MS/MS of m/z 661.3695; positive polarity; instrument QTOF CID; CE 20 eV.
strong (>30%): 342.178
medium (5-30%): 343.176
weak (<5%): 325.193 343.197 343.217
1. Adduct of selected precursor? [2M+Na]+
2. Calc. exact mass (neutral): 319.1896
3. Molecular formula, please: C17H25N3O3
